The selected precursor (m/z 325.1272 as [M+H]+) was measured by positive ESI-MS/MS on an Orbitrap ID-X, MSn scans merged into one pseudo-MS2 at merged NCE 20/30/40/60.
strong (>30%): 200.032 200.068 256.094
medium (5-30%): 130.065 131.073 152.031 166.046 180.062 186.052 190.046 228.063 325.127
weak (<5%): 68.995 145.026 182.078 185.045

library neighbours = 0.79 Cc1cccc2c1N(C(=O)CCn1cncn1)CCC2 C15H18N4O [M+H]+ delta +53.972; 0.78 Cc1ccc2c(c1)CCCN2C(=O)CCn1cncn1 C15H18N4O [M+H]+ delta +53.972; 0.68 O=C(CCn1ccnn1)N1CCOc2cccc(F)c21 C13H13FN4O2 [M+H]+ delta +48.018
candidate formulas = C11H21ClN4O5 (-0.4 ppm), C15H15F3N4O (+0.4 ppm), C13H12N10O (+1.1 ppm), C15H23F3S2 (+1.8 ppm), C12H25ClN4S2 (-3.1 ppm); 27 CHNOPSFCl formulas within 5 ppm
formula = C15H15F3N4O
groups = amide, benzene ring, trifluoromethyl
smiles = C(Cn1ccnn1)C(=O)N1CCCc2cc(C(F)(F)F)ccc21
